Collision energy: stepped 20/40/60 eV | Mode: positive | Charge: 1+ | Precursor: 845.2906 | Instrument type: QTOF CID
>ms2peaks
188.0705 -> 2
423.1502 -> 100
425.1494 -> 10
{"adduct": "[2M+H]+", "neutral_mass": "422.1413", "formula": "C22H22N4O3S", "smiles": "O=C(Nc1ccc2nc(N3CCOCC3)sc2c1)c1cccc(N2CCCC2=O)c1", "name": "N-[2-(morpholin-4-yl)-1,3-benzothiazol-6-yl]-3-(2-oxopyrrolidin-1-yl)benzamide"}
